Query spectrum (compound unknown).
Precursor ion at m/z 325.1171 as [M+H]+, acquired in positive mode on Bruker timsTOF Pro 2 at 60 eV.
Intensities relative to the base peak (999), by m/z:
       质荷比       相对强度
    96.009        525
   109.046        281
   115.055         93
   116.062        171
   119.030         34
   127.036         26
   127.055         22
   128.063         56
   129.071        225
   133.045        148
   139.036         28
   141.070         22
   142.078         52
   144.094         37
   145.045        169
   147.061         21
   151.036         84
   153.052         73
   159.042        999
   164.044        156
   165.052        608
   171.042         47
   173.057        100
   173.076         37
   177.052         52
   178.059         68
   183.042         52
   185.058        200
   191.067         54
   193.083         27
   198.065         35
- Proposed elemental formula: C16H15F3N2O2
- SMILES: O=C(c1ccon1)N1CCC(c2ccc(C(F)(F)F)cc2)CC1
